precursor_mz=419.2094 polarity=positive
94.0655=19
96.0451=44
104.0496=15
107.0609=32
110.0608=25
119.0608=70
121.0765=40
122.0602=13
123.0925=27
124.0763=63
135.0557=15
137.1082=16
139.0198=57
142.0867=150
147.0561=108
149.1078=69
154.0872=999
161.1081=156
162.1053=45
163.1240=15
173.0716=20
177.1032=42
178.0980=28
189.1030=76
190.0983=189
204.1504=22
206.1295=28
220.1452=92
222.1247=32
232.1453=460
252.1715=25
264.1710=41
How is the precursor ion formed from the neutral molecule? [M+H]+. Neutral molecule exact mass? 418.2016. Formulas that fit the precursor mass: C22H31N2O4P (0.0 ppm), C21H27FN4O4 (+1.2 ppm), C18H28F2N4O5 (-1.6 ppm); 122 CHNOPSFCl formulas within 10 ppm. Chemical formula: C21H27FN4O4. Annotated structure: COCCN1C(=O)CC(CNC(=O)c2c(O)cccc2F)C1c1cnn(C(C)C)c1. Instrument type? Bruker timsTOF Pro 2. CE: 40 eV. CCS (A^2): 197.8.
